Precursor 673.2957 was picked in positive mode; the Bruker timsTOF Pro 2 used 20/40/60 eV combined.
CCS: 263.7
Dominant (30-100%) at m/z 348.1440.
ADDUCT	[2M+Na]+
FORMULA	C17H19N5O2
